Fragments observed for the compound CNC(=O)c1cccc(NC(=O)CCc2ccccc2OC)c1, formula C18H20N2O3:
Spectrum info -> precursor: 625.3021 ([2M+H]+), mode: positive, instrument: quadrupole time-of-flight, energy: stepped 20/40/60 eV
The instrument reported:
94.0658=0.029 | 121.0656=0.188 | 135.0812=0.049 | 151.0875=0.667 | 282.1138=0.167 | 313.1556=1.000
